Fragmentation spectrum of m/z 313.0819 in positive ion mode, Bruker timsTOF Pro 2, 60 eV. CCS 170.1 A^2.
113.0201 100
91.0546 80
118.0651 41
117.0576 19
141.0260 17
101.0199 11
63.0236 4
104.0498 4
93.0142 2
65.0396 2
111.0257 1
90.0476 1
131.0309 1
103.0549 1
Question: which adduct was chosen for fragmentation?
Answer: [M+H]+
Question: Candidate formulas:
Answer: C14H14F2N2O2S (+0.7 ppm), C13H13FN2O6 (-3.7 ppm), C7H17ClF3N4O2P (+5.3 ppm); 71 CHNOPSFCl formulas within 10 ppm
Question: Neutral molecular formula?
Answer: C14H14F2N2O2S
Question: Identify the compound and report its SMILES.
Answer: NC(CNS(=O)(=O)c1cc(F)ccc1F)c1ccccc1
